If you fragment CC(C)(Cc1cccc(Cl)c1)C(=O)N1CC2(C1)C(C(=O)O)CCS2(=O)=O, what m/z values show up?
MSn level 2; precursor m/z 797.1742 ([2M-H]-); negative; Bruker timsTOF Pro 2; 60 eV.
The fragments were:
MINOR, up to 5%: m/z 193.0422 [C11H10ClO-] 262.0995 [C15H17ClNO-] 272.1205 [C17H19ClN-]
INTERMEDIATE, 5 to 30%: m/z 210.0680 [C11H13ClNO-] 398.0844 [C18H21ClNO5S-]
DOMINANT, over 30%: m/z 288.1157 [C17H19ClNO-] 290.1313 [C17H21ClNO-]
